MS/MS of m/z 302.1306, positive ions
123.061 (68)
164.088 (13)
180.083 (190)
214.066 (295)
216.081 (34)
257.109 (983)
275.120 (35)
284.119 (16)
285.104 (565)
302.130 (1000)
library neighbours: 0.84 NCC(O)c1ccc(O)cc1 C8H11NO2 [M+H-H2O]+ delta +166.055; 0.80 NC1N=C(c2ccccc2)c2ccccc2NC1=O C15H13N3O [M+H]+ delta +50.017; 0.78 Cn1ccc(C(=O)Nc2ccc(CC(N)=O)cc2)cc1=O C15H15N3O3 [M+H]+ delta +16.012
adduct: [M+H]+
candidate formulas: C16H16FN3O2 (+2.2 ppm), C9H24N3O4PS (+2.7 ppm), C11H14F3N7 (-9.8 ppm); 32 CHNOPSFCl formulas within 10 ppm
formula: C16H16FN3O2
fragments: 285.104 C16H14FN2O2+, 257.109 C15H14FN2O+, 180.083 C10H11FNO+, 123.061 C8H8F+
smiles: CN(CCc1ccc(F)cc1)C(=O)c1ccc(C(N)=O)nc1
instrument: Bruker timsTOF Pro 2
collision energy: 20 eV
ccs: 166.5
